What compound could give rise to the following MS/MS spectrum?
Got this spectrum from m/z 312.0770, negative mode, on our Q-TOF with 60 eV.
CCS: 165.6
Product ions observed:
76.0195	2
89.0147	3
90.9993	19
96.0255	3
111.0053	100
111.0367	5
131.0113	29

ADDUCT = [M-H]-
FORMULA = C14H11F4N3O
SMILES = CN(Cc1cc(F)c(F)c(F)c1)C(=O)Nc1ccncc1F
NAME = 1-(3-fluoropyridin-4-yl)-3-methyl-3-[(3,4,5-trifluorophenyl)methyl]urea
